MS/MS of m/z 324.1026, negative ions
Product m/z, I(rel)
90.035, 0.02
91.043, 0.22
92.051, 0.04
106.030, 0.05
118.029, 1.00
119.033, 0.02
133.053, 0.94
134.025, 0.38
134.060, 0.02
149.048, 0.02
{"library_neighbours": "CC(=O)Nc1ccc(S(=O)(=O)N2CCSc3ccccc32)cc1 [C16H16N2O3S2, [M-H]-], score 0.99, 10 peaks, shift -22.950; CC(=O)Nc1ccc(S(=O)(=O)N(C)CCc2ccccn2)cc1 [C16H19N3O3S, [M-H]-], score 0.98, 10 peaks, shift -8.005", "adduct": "[M-H]-", "candidate_formulas": "C8H18F3N3O7 (+0.6 ppm), C14H19N3O4S (+0.8 ppm), C15H15N7S (-3.3 ppm); 56 CHNOPSFCl formulas within 10 ppm", "formula": "C14H19N3O4S", "groups": "amide, methoxy, nitrile, sulfonamide, benzene ring", "smiles": "COCCN(CCC#N)S(=O)(=O)c1ccc(NC(C)=O)cc1", "name": "N-{4-[(2-cyanoethyl)(2-methoxyethyl)sulfamoyl]phenyl}acetamide", "instrument": "Bruker timsTOF Pro 2", "collision_energy": "60 eV", "ccs": "187.7"}
